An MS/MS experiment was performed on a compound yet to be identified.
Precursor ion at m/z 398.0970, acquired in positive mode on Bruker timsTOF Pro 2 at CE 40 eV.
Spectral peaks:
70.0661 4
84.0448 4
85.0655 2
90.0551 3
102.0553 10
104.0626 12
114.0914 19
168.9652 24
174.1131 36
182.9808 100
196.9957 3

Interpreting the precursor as [M+H]+ gives M = 398.0970 - 1.0073, i.e. 397.0897 Da.
Elemental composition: C18H24BrNO4, +2.1 ppm, RDBE 7.
Observed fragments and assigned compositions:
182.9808 C8H8Br+, loss of C10H17NO4
174.1131 C8H16NO3+, loss of C10H9BrO
168.9652 C7H6Br+, loss of C11H19NO4
114.0914 C6H12NO+, loss of C12H13BrO3
104.0626 C8H8+, loss of C10H17BrNO4
Cleaved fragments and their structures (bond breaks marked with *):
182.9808 *C(C)c1ccccc1Br
174.1131 *N(CCC(=O)O)C1CCOCC1
168.9652 *C(*)c1ccccc1Br
114.0914 *CN(*)C1CCOCC1
We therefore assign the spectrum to CC(CC(=O)N(CCC(=O)O)C1CCOCC1)c1ccccc1Br, a compound of formula C18H24BrNO4.
